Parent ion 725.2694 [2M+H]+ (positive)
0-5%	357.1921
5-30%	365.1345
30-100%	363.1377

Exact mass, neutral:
362.1300
MolecularFormula:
C18H22N2O4S
MS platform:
Bruker timsTOF Pro 2
Energy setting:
20 eV
CCS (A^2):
251.8
